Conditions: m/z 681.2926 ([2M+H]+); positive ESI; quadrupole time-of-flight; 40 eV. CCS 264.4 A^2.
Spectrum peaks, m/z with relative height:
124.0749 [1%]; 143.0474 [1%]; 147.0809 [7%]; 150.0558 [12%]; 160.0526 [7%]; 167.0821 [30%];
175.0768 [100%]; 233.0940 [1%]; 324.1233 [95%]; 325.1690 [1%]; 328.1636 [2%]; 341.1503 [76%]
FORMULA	C19H20N2O4
NAME	4-methoxy-3-[2-(4-methoxyphenyl)cyclopropaneamido]benzamide
SMILES	c1cc(OC)c(NC(=O)C2CC2c2ccc(OC)cc2)cc1C(N)=O
